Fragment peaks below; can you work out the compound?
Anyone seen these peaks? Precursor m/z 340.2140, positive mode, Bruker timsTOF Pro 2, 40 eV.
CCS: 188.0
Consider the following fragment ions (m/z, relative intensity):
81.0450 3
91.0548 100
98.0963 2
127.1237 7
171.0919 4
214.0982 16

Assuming [M+H]+, what neutral mass results? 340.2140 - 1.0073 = 339.2067 Da.
Considering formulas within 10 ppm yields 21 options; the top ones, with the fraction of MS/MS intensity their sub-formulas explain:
C16H26FN5O2 -1.0 ppm, 85%
C19H25N5O +2.4 ppm, 100%
C17H30N3O2P -2.5 ppm, 85%
C18H30ClN3O -3.0 ppm, 85%
C16H29N5OS -7.5 ppm, 85%
With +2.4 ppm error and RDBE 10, C19H25N5O fits the fragments better than the alternatives.
Fragment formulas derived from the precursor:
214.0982 C12H12N3O+, loss of C7H14N2
171.0919 C11H11N2+, loss of C8H15N3O
127.1237 C7H15N2+, loss of C12H11N3O
91.0548 C7H7+, loss of C12H19N5O; benzyl/tropylium
Pretty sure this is N-[(1-benzyl-1H-imidazol-2-yl)methyl]-4-cyclopropylpiperazine-1-carboxamide, C19H25N5O, SMILES C1(N2CCN(C(=O)NCc3nccn3Cc3ccccc3)CC2)CC1.
